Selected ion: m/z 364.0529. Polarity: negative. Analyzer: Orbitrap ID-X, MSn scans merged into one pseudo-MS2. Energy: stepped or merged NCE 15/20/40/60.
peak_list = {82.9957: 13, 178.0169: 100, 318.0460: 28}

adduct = [M+HCOO]-
formula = C15H14ClN3OS
smiles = OC(CCNc1ncnc2ccc(Cl)cc12)c1ccsc1
